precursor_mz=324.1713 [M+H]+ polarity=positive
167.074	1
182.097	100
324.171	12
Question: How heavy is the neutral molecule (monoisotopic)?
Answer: 323.1634
Question: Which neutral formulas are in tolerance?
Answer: C19H21N3O2 (+2.0 ppm), C11H22F5N3O2 (+2.5 ppm), C9H22FN9OS (-3.7 ppm), C16H25N3O2S (-8.4 ppm); 28 CHNOPSFCl formulas within 10 ppm
Question: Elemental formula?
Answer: C19H21N3O2
Question: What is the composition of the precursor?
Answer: C19H22N3O2+
Question: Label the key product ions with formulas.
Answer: 182.097 C13H12N+
Question: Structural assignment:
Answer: Cc1ccc(C(NC(=O)C2CCCC(=O)N2)c2ccccn2)cc1
Question: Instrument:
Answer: Bruker timsTOF Pro 2
Question: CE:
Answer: 20 eV
